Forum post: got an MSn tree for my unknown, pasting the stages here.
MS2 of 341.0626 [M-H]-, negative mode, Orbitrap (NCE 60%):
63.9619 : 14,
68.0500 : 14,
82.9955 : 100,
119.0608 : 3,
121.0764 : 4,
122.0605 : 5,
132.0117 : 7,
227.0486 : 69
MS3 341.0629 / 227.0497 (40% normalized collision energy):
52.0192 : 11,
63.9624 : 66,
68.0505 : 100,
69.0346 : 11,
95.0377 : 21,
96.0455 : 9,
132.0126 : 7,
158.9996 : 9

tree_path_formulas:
C14H17N2O4S2-, minus C5H6OS gives C9H11N2O3S-
Give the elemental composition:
C14H18N2O4S2
Structural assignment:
Cc1noc(C)c1S(=O)(=O)NC1(c2cccs2)CCOCC1
